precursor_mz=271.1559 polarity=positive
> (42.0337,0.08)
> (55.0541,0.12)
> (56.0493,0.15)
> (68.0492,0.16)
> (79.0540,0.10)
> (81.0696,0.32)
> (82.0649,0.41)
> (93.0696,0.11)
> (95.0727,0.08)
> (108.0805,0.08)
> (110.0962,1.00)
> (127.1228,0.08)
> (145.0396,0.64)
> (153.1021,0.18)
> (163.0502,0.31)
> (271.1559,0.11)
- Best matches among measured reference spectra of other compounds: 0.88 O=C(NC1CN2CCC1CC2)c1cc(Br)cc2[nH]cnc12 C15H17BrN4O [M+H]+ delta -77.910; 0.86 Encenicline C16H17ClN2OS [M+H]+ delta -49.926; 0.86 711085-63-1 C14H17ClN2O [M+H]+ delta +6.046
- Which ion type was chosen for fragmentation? [M+H]+
- Neutral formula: C15H18N4O
- What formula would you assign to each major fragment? 153.1021 C8H13N2O+; 145.0396 C8H5N2O+; 110.0962 C7H12N+; 82.0649 C5H8N+; 81.0696 C6H9+
- Structure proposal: O=C(NC1CN2CCC1CC2)c1n[nH]c2ccccc12
- What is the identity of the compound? Facinicline
- Which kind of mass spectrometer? Orbitrap ID-X
- Collision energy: NCE 60
